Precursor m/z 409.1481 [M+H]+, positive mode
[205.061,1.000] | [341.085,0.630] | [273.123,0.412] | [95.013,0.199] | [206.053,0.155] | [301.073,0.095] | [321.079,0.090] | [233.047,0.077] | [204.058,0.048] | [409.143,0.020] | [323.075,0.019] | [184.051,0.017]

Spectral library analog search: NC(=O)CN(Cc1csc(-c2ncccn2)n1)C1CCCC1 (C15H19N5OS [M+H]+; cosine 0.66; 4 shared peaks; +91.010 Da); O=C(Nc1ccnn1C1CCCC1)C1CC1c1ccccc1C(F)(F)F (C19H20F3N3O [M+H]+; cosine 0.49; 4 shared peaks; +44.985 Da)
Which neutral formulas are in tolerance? C19H19F3N4O3 (-0.2 ppm), C13H21FN6O8 (+0.8 ppm), C11H30Cl2N8S2 (-0.9 ppm), C12H28N2O11S (-1.4 ppm); 89 CHNOPSFCl formulas within 5 ppm
Which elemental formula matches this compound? C19H19F3N4O3
Fragment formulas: 341.085 C17H11F2N4O2+, 273.123 C15H17N2O3+, 205.061 C10H9N2O3+
Compute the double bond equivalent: 11
Compound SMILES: O=C(c1cc(-c2ccco2)on1)N(CCn1ccc(C(F)(F)F)n1)C1CCCC1
Instrument: Orbitrap ID-X
Energy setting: NCE 20%
